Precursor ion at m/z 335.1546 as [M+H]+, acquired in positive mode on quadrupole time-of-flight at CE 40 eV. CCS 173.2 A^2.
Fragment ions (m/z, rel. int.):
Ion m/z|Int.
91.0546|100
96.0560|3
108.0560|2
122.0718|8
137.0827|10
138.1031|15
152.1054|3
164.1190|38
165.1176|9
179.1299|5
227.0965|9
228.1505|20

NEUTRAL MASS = 334.1463
PRECURSOR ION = C16H23N4O2S+
FRAGMENTS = 164.1190 C9H14N3+; 138.1031 C7H12N3+; 91.0546 C7H7+
DIAGNOSTIC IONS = 91.0546 = benzyl/tropylium
FORMULA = C16H22N4O2S
RDBE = 8
GROUPS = sulfonamide; benzene ring
SMILES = CC(NS(=O)(=O)Cc1ccccc1)c1nnc2n1CCCCC2
